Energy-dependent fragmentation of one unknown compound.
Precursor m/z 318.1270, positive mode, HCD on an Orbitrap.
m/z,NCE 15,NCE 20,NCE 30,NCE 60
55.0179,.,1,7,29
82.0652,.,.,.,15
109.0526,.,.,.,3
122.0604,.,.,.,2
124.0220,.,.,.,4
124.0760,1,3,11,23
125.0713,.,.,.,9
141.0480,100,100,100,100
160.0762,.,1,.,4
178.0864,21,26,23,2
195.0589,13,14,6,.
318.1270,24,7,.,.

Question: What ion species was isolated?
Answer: [M+H]+
Question: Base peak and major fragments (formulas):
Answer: 195.0589 C9H11N2OS+; 178.0864 C10H12NO2+; 141.0480 C6H9N2S+; 124.0760 C7H10NO+; 82.0652 C5H8N+; 55.0179 C3H3O+
Question: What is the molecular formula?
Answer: C16H19N3O2S
Question: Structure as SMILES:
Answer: COc1ccccc1NC(=O)CCSc1nc(C)cc(C)n1
